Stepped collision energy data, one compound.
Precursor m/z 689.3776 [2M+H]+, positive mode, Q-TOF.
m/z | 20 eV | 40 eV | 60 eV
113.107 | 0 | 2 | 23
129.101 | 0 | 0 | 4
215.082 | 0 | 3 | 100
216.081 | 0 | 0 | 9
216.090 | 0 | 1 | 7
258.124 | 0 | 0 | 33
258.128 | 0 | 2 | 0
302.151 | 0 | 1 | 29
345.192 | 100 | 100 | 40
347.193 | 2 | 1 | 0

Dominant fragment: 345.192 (C18H25N4O3+) at low energy, 215.082 (C12H11N2O2+) at high energy.
Question: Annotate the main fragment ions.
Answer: 345.192 C18H25N4O3+; 302.151 C16H20N3O3+; 258.124 C14H16N3O2+; 215.082 C12H11N2O2+; 113.107 C6H13N2+
Question: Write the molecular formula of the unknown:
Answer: C18H24N4O3
Question: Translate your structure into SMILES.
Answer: COc1ccc(C)cc1-n1ccc(C(=O)N2CCN(CCO)CC2)n1
